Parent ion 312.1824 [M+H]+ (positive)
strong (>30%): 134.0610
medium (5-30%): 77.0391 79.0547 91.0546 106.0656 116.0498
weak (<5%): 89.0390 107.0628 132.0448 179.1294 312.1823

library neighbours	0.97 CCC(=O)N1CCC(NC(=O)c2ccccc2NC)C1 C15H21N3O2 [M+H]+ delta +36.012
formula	C17H21N5O
fragments	134.0610 C8H8NO+; 116.0498 C8H6N+; 106.0656 C7H8N+; 91.0546 C7H7+; 77.0391 C6H5+
diagnostic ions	77.0391 = phenyl
smiles	CNc1ccccc1C(=O)N1CCN(c2nccnc2C)CC1
instrument	Bruker timsTOF Pro 2
collision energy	20/40/60 eV combined
ccs	173.0
